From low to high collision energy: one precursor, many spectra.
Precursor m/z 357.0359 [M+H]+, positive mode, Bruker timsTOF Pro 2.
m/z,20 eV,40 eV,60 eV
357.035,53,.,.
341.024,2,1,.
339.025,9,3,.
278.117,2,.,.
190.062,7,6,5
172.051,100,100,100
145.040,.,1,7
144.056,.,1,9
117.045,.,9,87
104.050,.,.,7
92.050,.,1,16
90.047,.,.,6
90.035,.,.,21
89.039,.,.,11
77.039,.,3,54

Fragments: 172.051 C9H6N3O+; 89.039 C7H5+; 77.039 C6H5+
Formula: C16H13BrN4O
Smiles: n1cn(-c2ccccc2)nc1C(=O)Nc1ccc(C)cc1Br
Name: N-(2-bromo-4-methylphenyl)-1-phenyl-1H-1,2,4-triazole-3-carboxamide
